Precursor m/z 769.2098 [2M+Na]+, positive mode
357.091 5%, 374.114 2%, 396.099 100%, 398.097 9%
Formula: C18H19N3O4S. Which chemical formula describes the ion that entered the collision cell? C36H38N6NaO8S2+. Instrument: Bruker timsTOF Pro 2. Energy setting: 40 eV. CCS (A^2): 248.5.
